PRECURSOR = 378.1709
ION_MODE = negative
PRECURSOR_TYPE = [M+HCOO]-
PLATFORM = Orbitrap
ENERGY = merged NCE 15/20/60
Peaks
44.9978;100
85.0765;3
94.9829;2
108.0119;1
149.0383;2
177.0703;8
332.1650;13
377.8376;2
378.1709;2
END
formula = C14H27N3O4S
neutral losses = CH2O2 (formic acid from the adduct) to 332.1650
groups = sulfonamide, urea, piperazine
smiles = CCS(=O)(=O)N1CCN(C(=O)NC2CCOC(C)(C)C2)CC1
